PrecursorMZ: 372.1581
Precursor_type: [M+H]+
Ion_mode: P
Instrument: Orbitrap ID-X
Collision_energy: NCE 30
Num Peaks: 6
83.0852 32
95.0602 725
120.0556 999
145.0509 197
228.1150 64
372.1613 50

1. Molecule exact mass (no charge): 371.1513
2. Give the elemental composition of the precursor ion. C19H23ClN5O+
3. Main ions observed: 145.0509 C7H5N4+; 120.0556 C6H6N3+; 95.0602 C5H7N2+; 83.0852 C6H11+
4. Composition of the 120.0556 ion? C6H6N3+
5. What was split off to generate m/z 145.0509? C12H18ClNO
6. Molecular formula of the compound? C19H22ClN5O
7. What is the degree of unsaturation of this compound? 11
8. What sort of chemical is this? Benzenoids > Phenol ethers
9. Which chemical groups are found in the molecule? nitrile; guanidine; benzene ring; pyridine; aryl chloride
10. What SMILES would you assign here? N#CNC(=NCCCCCCOc1ccc(Cl)cc1)Nc1ccncc1
11. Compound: 1-[6-(4-chlorophenoxy)hexyl]-2-cyano-3-pyridin-4-ylguanidine
